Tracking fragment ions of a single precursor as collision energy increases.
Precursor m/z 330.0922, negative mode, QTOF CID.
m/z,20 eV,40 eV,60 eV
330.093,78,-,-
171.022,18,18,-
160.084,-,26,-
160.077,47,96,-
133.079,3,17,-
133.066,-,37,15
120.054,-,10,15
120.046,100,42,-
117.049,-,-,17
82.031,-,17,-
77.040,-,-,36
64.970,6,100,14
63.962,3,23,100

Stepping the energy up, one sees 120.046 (C7H6NO-) lose its lead to 63.962 (O2S-).
Adduct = [M-H]-
Fragments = 160.077 C10H10NO-, 133.066 C9H9O-, 120.046 C7H6NO-, 82.031 C4H4NO-, 77.040 C6H5-, 64.970 HO2S-, 63.962 O2S-
Formula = C16H17N3O3S
Name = 1-benzoyl-N-[(pyridin-2-yl)methyl]azetidine-3-sulfonamide
Smiles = c1cccc(C(=O)N2CC(S(=O)(=O)NCc3ccccn3)C2)c1
